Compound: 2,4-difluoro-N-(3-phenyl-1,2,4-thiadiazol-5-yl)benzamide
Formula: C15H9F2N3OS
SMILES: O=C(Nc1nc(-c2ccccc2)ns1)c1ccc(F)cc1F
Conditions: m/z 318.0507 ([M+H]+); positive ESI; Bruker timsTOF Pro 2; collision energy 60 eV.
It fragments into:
MAJOR: 113.0203 [C6H3F2+] 141.0153 [C7H3F2O+]
MINOR: 131.0310
